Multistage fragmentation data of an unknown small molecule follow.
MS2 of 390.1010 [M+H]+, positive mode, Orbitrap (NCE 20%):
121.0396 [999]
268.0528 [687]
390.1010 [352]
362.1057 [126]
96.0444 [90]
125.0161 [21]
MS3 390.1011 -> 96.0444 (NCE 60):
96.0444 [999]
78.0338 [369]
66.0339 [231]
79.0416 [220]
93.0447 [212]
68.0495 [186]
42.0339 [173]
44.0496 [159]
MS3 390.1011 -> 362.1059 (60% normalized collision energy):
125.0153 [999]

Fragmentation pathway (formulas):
C22H17ClN3O2+ -(CO)-> C21H17ClN3O+
{"formula": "C22H16ClN3O2", "name": "Indibulin", "smiles": "c1cc(Cn2cc(C(=O)C(=O)Nc3ccncc3)c3ccccc32)ccc1Cl"}
